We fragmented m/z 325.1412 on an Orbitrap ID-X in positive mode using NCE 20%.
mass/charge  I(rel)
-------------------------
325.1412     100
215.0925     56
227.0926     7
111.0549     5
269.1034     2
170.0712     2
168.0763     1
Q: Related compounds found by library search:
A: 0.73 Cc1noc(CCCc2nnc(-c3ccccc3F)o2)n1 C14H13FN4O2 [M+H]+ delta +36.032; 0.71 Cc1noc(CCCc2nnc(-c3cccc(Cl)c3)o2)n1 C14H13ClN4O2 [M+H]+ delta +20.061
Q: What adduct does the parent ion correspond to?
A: [M+H]+
Q: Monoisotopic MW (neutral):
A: 324.1335
Q: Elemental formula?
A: C16H16N6O2
Q: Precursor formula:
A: C16H17N6O2+
Q: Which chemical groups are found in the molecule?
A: benzene ring; imidazole
Q: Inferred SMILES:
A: Cc1noc(CCN2CC(O)=C(c3nc4ccccc4[nH]3)C2=N)n1
